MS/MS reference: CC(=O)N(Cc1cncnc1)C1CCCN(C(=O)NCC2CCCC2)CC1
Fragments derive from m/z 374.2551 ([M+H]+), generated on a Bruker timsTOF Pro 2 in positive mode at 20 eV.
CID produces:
m/z:
98.0972 223.1812 233.1402 249.1714 275.1506 332.2448 374.2555
Intensity:
76 46 80 999 817 62 684
annotation:
[C6H12N+] [C13H23N2O+] [C12H17N4O+] [C13H21N4O+] [C14H19N4O2+] [C18H30N5O+] [C20H32N5O2+]
